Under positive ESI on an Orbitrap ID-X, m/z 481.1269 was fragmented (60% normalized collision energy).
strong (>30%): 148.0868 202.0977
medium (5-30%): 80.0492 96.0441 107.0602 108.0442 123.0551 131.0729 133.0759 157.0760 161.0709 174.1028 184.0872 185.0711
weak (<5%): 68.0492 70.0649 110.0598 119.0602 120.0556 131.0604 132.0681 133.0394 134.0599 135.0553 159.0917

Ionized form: [M+H]+
Candidate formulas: C22H23ClF2N4O2S (-0.4 ppm), C19H27Cl2F5N2S (+0.8 ppm), C21H20F3N4O4P (+4.6 ppm); 211 CHNOPSFCl formulas within 5 ppm
Which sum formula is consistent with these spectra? C22H23ClF2N4O2S
Formula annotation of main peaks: 202.0977 C11H12N3O+, 148.0868 C8H10N3+, 133.0759 C8H9N2+, 107.0602 C6H7N2+, 80.0492 C5H6N+
Calculate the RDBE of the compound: 12
To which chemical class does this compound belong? Pyridines and derivatives / Pyrazolylpyridines
Translate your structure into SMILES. c1cnc(-n2cc(CN3CCC4(CC3)OCC(F)(F)c3cc(Cl)sc34)c(C)n2)c(CO)c1
